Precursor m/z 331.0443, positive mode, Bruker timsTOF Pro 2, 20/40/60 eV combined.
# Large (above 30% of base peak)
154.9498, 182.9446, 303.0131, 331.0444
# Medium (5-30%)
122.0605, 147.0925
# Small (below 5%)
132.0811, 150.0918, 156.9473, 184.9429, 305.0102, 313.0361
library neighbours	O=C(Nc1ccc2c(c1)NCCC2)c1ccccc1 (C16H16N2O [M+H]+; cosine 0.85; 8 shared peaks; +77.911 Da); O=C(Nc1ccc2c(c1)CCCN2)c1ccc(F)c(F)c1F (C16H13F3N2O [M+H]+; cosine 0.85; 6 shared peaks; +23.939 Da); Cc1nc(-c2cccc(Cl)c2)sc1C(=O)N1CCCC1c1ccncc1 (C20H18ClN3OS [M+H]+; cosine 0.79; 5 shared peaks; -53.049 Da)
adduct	[M+H]+
neutral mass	330.0368
formula	C16H15BrN2O
neutral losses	C2H4 (ethylene) to 303.0131
rdbe	10
smiles	O=C(Nc1ccc2c(c1)CCCN2)c1ccccc1Br
